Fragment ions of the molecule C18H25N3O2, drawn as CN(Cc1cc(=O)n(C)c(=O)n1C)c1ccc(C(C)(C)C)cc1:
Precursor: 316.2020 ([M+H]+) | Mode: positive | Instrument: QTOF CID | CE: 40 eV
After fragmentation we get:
large (30-100%):
176.1440
medium (5-30%):
120.0812 141.0663 146.0970 148.1127 154.0742 161.1205
small (0-5%):
107.0732
Ion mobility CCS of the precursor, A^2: 184.3
